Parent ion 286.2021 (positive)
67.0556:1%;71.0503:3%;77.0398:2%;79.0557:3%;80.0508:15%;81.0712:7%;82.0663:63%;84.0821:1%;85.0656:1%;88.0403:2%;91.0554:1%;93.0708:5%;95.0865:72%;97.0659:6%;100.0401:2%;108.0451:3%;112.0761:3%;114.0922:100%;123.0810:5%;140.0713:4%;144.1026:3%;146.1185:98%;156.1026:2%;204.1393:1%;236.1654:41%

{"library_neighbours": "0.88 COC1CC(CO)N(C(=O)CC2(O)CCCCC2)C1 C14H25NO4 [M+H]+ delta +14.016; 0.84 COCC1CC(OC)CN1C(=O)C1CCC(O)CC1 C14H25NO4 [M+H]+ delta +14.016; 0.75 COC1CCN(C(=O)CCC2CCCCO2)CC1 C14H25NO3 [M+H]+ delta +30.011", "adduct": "[M+H]+", "formula": "C15H27NO4", "precursor_ion": "C15H28NO4+", "fragments": "146.1185 C7H16NO2+, 114.0922 C6H12NO+, 95.0865 C7H11+", "groups": "amide; alcohol; methoxy; pyrrolidine", "smiles": "COCC1CC(OC)CN1C(=O)CC1(O)CCCCC1", "instrument": "Bruker timsTOF Pro 2", "collision_energy": "40 eV", "ccs": "165.6"}
